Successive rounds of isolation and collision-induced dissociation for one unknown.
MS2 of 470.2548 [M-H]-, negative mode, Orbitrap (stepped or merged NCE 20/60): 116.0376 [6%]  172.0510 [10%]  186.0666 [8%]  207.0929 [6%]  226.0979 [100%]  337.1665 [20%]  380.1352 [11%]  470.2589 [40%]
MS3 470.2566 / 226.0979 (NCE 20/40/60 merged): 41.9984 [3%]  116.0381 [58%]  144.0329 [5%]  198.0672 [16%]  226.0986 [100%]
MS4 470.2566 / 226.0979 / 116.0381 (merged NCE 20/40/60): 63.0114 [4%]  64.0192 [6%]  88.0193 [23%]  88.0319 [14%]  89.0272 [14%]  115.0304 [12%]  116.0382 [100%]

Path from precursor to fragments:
C28H32N5O2-, minus C15H20N2O gives C13H12N3O-, minus C6H8NO gives C7H4N2-
formula	C28H33N5O2
smiles	CC1Cc2ccccc2N1C1CCN(C(=O)C2CCCN(C(=O)c3ccc4[nH]ncc4c3)C2)CC1
